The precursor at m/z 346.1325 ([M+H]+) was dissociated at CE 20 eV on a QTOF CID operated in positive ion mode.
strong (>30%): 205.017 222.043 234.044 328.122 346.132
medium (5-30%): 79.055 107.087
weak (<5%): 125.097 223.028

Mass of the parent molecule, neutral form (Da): 345.1244. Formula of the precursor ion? C18H21ClN3O2+. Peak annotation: 234.044 C11H9ClN3O+; 222.043 C10H9ClN3O+; 205.017 C10H6ClN2O+. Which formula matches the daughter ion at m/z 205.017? C10H6ClN2O+. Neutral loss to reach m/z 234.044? C7H12O. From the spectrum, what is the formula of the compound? C18H20ClN3O2. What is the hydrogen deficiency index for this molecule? 10. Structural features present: amide; alcohol; benzene ring; pyrrolidine; pyrazole; aryl chloride. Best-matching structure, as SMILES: C1CN(C(=O)c2ccn(-c3ccc(Cl)cc3)n2)C2(CCCC2)C1O.
